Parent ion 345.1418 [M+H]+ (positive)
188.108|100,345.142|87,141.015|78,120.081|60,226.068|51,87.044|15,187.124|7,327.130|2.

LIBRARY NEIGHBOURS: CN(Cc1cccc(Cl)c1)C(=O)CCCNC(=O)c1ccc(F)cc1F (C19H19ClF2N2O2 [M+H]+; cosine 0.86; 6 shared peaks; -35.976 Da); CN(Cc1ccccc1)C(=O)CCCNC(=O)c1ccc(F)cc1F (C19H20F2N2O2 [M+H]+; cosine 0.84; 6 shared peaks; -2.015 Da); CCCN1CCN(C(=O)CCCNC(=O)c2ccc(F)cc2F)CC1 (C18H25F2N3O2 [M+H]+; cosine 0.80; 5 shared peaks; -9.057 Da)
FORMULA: C19H18F2N2O2
FRAGMENTS: 226.068 C11H10F2NO2+; 141.015 C7H3F2O+
RDBE: 11
SMILES: C(CCNC(=O)c1c(F)cccc1F)C(=O)N1Cc2ccccc2C1
INSTRUMENT: Bruker timsTOF Pro 2
COLLISION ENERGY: 20 eV
CCS: 180.6
